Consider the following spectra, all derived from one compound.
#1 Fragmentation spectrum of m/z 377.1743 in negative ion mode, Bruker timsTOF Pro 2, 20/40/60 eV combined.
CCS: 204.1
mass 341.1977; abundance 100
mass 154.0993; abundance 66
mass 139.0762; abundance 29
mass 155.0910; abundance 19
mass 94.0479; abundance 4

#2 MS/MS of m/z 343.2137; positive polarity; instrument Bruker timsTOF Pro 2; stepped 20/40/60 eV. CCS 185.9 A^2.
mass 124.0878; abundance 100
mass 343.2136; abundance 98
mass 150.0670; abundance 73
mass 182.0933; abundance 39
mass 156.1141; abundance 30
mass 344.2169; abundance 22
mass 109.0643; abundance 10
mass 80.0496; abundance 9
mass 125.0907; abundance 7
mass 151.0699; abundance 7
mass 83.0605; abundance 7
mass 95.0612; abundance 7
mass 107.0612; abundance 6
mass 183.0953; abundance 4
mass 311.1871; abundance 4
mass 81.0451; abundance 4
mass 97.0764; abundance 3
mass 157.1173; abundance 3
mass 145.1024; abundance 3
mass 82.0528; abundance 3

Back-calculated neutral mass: 342.2049 from 377.1743 as [M+Cl]-; 342.2064 from 343.2137 as [M+H]+.
What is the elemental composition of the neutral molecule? C19H26N4O2. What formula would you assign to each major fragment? from the [M+Cl]- precursor, 341.1977 C19H25N4O2-; 154.0993 C7H12N3O-. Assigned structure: N(CC1(C)Cc2ccccc2C1)C(=O)Nc1cc(CCOC)nn1C.
